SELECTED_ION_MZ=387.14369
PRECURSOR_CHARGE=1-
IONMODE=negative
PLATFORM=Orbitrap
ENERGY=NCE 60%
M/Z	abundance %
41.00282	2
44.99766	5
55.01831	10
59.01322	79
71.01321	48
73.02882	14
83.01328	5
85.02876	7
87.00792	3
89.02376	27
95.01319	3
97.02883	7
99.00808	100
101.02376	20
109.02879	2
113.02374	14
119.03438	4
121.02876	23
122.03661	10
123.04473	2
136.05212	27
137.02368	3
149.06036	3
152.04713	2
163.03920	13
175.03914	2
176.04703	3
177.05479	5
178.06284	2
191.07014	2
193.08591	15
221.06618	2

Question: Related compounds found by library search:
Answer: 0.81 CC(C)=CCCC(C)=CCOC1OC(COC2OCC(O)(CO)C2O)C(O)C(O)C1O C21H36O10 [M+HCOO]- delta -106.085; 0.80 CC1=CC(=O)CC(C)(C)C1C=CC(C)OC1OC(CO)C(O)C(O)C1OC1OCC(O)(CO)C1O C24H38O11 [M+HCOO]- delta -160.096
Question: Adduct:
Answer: [M-H]-
Question: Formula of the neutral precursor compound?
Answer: C21H24O7
Question: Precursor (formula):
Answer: C21H23O7-
Question: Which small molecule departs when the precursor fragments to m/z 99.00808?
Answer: C17H20O4
Question: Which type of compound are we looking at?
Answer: Lignans, neolignans and related compounds / Furanoid lignans
Question: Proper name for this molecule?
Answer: Trachelogenin
Question: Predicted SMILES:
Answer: COc1cc(CC2(O)C(=O)OCC2Cc2ccc(OC)c(OC)c2)ccc1O
